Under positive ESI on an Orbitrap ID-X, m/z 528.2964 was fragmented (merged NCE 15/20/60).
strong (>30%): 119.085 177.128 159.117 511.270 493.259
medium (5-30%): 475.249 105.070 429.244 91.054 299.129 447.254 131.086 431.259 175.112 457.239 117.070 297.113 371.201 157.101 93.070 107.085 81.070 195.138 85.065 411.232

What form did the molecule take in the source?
[M+NH4]+
Calculate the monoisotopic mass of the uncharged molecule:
510.2618
What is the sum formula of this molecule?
C30H38O7
Key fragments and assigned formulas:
511.270 C30H39O7+, 493.259 C30H37O6+, 475.249 C30H35O5+, 429.244 C29H33O3+, 177.128 C12H17O+, 159.117 C12H15+, 119.085 C9H11+, 105.070 C8H9+
Compound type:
Prenol lipids
Groups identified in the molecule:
lactone, ketone, alcohol
Which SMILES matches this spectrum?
C=C1C(=O)OC2CC(C)C3(O)C=C(C(C)=O)C4(CC3CC12)C(=O)OC1CC(C)C(CCC(C)=O)=CCC14
